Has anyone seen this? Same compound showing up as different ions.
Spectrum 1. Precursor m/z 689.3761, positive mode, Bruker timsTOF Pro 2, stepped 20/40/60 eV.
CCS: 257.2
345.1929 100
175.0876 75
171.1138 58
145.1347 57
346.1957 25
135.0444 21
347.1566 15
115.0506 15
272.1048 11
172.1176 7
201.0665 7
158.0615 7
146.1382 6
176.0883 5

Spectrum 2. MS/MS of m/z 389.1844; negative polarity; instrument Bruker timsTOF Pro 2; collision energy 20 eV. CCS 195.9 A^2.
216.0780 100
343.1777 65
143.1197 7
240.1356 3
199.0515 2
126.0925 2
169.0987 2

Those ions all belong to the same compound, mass 344.1844 from 689.3761 as [2M+H]+; 344.1862 from 389.1844 as [M+HCOO]-.
formula: C18H24N4O3
fragments: from the [2M+H]+ precursor, 345.1929 C18H25N4O3+; 175.0876 C10H11N2O+; 171.1138 C8H15N2O2+; 145.1347 C7H17N2O+; 115.0506 C4H7N2O2+
smiles: CCC(C)NC(=O)CCNC(=O)NCc1cc(-c2ccccc2)no1
